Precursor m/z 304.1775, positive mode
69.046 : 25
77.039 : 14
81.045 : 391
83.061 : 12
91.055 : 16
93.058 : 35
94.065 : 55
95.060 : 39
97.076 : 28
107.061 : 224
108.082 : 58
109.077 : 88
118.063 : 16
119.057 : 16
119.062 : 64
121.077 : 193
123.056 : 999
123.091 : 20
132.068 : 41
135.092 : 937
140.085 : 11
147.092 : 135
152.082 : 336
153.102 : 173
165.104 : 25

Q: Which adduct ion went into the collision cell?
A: [M+H]+
Q: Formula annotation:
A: C15H21N5O2
Q: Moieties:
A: amide, pyrazole
Q: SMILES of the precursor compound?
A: Cc1cc(C(=O)NCC2CCCOC2c2ccn[nH]2)n(C)n1
Q: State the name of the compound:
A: 1,3-dimethyl-N-{[(2R,3S)-2-(1H-pyrazol-5-yl)oxan-3-yl]methyl}-1H-pyrazole-5-carboxamide
Q: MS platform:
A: Bruker timsTOF Pro 2
Q: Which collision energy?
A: 40 eV
Q: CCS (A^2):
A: 175.6
